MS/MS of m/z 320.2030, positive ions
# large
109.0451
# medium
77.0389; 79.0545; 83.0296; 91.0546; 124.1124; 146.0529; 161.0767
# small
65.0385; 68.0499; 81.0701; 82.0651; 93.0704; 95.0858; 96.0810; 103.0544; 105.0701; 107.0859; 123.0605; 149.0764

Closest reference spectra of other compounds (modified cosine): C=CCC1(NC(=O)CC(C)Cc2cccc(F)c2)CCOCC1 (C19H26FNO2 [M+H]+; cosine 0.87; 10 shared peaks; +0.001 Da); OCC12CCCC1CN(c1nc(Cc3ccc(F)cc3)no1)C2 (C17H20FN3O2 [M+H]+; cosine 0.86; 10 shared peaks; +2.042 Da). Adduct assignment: [M+H]+. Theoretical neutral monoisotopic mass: 319.1948. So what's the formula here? C19H26FNO2. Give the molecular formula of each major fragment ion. 124.1124 C8H14N+, 109.0451 C7H6F+, 91.0546 C7H7+, 79.0545 C6H7+, 77.0389 C6H5+. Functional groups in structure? amide; alcohol; benzene ring; piperidine; aryl fluoride. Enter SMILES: c1(CC(C)CC(=O)N2CC3CCC2C(CO)C3)cccc(F)c1. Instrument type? Bruker timsTOF Pro 2. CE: 60 eV. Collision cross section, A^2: 174.1.
